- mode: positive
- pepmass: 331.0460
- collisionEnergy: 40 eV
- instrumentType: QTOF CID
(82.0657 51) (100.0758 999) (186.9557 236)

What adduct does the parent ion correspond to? [M+H]+
Provide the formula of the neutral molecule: C13H16BrFN2O2
Compound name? (2R,3S)-N-[(2-bromo-4-fluorophenyl)methyl]-2-methylmorpholine-3-carboxamide
Write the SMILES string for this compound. CC1OCCNC1C(=O)NCc1ccc(F)cc1Br
